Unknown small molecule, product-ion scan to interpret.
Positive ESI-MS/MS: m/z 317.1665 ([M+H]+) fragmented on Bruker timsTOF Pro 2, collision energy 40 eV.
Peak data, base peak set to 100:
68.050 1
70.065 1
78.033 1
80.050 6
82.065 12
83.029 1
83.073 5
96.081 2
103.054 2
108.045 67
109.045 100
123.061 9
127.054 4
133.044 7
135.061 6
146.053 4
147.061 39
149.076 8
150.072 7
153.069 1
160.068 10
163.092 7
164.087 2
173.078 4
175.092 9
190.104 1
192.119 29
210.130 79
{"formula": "C18H21FN2O2", "name": "{3-[(4-fluorophenyl)methyl]-1-(3-methyl-1H-pyrrole-2-carbonyl)pyrrolidin-3-yl}methanol", "smiles": "Cc1cc[nH]c1C(=O)N1CCC(CO)(Cc2ccc(F)cc2)C1"}
